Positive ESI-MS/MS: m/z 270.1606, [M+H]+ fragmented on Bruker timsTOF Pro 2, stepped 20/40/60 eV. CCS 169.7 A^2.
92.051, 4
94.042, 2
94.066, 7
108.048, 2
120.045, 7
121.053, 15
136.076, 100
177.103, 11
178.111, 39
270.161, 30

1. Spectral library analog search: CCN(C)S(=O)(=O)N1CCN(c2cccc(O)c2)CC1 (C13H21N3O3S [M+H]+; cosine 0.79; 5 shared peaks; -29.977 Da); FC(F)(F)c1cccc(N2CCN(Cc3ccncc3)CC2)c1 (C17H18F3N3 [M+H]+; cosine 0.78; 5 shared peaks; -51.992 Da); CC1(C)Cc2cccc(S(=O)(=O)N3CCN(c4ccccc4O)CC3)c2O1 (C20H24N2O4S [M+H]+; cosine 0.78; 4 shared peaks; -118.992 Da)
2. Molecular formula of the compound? C16H19N3O
3. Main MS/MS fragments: 178.111 C10H14N2O+, 136.076 C8H10NO+, 121.053 C7H7NO+
4. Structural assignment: Oc1ccc(N2CCN(Cc3cccnc3)CC2)cc1
5. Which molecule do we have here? 4-{4-[(pyridin-3-yl)methyl]piperazin-1-yl}phenol
